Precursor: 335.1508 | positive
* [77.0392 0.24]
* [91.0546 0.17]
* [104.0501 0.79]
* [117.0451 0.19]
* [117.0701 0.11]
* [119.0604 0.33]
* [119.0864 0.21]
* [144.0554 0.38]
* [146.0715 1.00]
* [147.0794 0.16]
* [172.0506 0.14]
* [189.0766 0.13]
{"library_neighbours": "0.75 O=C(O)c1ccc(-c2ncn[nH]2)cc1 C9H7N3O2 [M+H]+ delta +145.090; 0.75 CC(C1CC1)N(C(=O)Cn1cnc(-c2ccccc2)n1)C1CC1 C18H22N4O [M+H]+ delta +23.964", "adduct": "[M+H]+", "neutral_mass": "334.1430", "formula": "C19H18N4O2", "fragments": "146.0715 C8H8N3+; 144.0554 C8H6N3+; 104.0501 C7H6N+", "smiles": "c1ccc(C)c2c1C(NC(=O)c1ccc(-c3ncn[nH]3)cc1)CCO2", "instrument": "Bruker timsTOF Pro 2", "collision_energy": "60 eV", "ccs": "264.9"}
